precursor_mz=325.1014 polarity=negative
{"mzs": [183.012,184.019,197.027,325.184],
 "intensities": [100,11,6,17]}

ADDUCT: [M-H]-
FORMULA: C18H18N2O2S
PRECURSOR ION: C18H17N2O2S-
RDBE: 11
SMILES: Cc1ccsc1CCC(=O)NCc1cncc(-c2ccoc2)c1
INSTRUMENT: Orbitrap ID-X
COLLISION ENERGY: NCE 60
